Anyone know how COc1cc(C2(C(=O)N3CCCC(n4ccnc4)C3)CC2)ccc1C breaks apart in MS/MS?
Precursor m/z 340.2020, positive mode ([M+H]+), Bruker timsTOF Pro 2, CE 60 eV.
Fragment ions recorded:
dominant, >30%	146.0731 [C8H8N3+] 105.0701 [C8H9+] 131.0494 [C9H7O+] 161.0967 [C11H13O+] 91.0541 [C7H7+]
intermediate, 5-30%	121.0650 [C8H9O+] 129.0699 [C10H9+] 128.0624 [C10H8+] 103.0543 [C8H7+] 131.0859 [C10H11+] 145.0653 [C10H9O+] 116.0622 [C9H8+] 130.0771 [C10H10+] 115.0546 [C9H7+] 117.0693 [C9H9+] 77.0383 [C6H5+] 133.1016 [C10H13+] 127.0543 [C10H7+] 79.0544 [C6H7+]
